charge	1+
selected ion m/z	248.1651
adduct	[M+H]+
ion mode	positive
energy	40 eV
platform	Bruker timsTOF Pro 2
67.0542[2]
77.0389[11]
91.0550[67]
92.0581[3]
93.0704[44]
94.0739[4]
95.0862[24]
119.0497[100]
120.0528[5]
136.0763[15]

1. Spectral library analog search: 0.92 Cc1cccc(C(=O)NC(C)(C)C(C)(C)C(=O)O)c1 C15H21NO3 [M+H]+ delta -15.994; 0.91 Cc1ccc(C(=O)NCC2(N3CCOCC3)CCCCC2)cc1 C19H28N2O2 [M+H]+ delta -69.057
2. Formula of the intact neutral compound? C15H21NO2
3. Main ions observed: 136.0763 C8H10NO+; 119.0497 C8H7O+; 95.0862 C7H11+; 93.0704 C7H9+; 91.0550 C7H7+; 77.0389 C6H5+
4. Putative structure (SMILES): Cc1ccc(C(=O)NC2CCC(CO)CC2)cc1
